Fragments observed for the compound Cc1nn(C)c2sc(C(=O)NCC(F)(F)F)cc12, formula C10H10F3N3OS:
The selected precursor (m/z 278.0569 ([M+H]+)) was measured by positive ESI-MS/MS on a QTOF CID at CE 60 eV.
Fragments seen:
strong (>30%): 80.050 92.050 95.991 106.011 106.996 109.011 110.008 119.061 134.006 135.014 136.022 137.018 151.033 165.012
medium (5-30%): 91.042 112.022
